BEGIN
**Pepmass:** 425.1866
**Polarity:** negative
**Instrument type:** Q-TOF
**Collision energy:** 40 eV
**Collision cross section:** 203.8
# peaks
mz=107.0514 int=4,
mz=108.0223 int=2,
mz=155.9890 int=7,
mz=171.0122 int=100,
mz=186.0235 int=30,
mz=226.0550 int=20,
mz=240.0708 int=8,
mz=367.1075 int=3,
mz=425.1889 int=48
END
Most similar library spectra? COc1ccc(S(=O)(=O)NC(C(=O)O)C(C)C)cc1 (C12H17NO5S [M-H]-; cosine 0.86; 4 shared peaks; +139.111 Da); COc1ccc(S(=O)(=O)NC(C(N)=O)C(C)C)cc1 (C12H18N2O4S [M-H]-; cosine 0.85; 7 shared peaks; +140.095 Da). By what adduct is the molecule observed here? [M-H]-. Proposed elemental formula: C19H30N4O5S. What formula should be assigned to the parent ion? C19H29N4O5S-. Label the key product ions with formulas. 240.0708 C11H14NO3S-, 226.0550 C10H12NO3S-, 186.0235 C7H8NO3S-, 171.0122 C7H7O3S-, 107.0514 C7H7O-. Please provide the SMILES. COc1ccc(S(=O)(=O)NC(C(=O)NCCN2CCN(C)C(=O)C2)C(C)C)cc1.
